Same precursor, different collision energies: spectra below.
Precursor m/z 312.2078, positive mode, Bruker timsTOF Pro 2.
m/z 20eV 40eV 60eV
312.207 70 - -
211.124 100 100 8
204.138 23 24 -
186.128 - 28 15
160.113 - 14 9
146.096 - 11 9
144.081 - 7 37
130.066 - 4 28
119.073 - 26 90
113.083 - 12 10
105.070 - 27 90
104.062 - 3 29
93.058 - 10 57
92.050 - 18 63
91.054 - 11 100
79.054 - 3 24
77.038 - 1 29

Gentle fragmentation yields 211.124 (C14H15N2+) as the main ion, while stronger fragmentation makes 91.054 (C7H7+) the main ion.
Question: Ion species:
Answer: [M+H]+
Question: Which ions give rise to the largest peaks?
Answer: 211.124 C14H15N2+, 204.138 C13H18NO+, 186.128 C13H16N+, 160.113 C11H14N+, 146.096 C10H12N+, 144.081 C10H10N+, 130.066 C9H8N+, 119.073 C8H9N+
Question: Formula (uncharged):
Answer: C19H25N3O
Question: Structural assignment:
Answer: Cc1cccc(NCc2ccc(CN3CCC(O)CC3)cc2)n1
Question: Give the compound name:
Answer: 1-[(4-{[(6-methylpyridin-2-yl)amino]methyl}phenyl)methyl]piperidin-4-ol
